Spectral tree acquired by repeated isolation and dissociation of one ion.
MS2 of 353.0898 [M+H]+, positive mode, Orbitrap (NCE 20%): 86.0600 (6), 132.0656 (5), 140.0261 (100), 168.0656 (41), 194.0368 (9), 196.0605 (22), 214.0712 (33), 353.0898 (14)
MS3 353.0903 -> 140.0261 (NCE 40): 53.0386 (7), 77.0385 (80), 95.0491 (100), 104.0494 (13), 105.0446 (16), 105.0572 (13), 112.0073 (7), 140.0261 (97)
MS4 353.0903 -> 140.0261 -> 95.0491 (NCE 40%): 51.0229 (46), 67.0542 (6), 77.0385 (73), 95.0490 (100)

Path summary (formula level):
C16H18ClN2O5+ -(C9H11NO5)-> C7H7ClN+
Question: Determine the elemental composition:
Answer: C16H17ClN2O5
Question: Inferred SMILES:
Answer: O=C(NC1(C(=O)O)CCOC1)C1CC(=O)N(c2ccccc2Cl)C1
